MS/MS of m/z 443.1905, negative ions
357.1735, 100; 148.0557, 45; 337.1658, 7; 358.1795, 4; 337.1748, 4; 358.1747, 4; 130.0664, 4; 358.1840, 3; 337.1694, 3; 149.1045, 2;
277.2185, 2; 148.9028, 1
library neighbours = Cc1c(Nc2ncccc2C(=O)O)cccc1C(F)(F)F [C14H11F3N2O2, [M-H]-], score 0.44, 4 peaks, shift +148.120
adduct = [M+HCOO]-
formula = C19H25F3N4O2
smiles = C(c1ccccc1CNC(=O)N1CCC(N2CCCNC2=O)CC1)C(F)(F)F
instrument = Bruker timsTOF Pro 2
collision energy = stepped 20/40/60 eV
ccs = 201.7
